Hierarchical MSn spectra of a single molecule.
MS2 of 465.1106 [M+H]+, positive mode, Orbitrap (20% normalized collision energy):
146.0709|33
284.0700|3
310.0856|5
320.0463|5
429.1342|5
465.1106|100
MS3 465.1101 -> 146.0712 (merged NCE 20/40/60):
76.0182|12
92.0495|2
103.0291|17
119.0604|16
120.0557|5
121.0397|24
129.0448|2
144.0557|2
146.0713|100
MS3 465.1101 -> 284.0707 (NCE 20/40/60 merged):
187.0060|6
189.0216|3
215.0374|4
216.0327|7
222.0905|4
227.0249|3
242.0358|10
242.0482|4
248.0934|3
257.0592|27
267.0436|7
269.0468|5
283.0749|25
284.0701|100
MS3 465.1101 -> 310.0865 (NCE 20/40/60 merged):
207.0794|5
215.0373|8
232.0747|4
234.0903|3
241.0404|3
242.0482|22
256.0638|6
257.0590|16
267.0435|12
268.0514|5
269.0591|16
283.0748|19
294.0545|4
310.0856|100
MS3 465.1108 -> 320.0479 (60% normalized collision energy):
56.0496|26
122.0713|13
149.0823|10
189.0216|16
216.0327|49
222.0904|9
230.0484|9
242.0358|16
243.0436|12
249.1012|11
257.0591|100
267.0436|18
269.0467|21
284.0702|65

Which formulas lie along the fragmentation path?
C22H19Cl2N8+ -(C14H11Cl2N5)-> C8H8N3+
C22H19Cl2N8+ -(C8H7N3)-> C14H12Cl2N5+
{"formula": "C22H18Cl2N8", "class": "Organoheterocyclic compounds > Diazines > Pyrimidines and pyrimidine derivatives", "smiles": "Cc1cnc(-c2cnc(NCCNc3ccc(C#N)cn3)nc2-c2ccc(Cl)cc2Cl)[nH]1"}
